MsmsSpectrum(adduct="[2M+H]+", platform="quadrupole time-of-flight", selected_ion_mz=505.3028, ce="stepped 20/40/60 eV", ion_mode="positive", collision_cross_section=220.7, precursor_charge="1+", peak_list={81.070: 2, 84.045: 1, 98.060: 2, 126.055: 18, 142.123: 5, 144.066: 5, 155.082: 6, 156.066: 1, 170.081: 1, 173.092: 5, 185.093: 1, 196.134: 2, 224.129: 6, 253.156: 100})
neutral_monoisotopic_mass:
252.1474
Provide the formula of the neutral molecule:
C13H20N2O3
Which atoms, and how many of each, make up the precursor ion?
C26H41N4O6+
Annotate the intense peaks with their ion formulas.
253.156 C13H21N2O3+; 224.129 C12H18NO3+; 155.082 C7H11N2O2+; 144.066 C6H10NO3+; 126.055 C6H8NO2+
Rings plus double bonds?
5
Output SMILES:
O=C1CC(C(=O)N2CCOCC2C2CCC2)CN1
Which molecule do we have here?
4-(3-cyclobutylmorpholine-4-carbonyl)pyrrolidin-2-one
